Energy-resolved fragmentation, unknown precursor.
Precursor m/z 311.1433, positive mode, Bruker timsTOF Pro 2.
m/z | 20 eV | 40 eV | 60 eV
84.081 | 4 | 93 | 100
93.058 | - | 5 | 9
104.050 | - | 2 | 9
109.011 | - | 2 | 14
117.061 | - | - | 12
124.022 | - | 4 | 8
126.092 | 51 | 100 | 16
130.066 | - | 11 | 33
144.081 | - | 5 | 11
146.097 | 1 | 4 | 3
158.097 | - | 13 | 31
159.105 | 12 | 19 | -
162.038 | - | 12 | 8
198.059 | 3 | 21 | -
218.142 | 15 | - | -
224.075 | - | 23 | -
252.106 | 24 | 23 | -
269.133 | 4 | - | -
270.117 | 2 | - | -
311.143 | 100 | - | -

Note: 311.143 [C15H23N2O3S+] is the top peak at low CE, replaced by 84.081 [C5H10N+] once the energy is high.
Question: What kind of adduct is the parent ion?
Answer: [M+H]+
Question: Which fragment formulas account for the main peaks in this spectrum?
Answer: 252.106 C13H18NO2S+; 224.075 C11H14NO2S+; 218.142 C13H18N2O+; 198.059 C9H12NO2S+; 162.038 C9H8NS+; 159.105 C11H13N+; 158.097 C11H12N+; 144.081 C10H10N+
Question: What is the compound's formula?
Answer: C15H22N2O3S
Question: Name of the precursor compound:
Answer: N-{1-[2-(ethanesulfonyl)phenyl]piperidin-3-yl}acetamide
Question: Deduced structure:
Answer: C1CC(NC(C)=O)CN(c2ccccc2S(=O)(=O)CC)C1
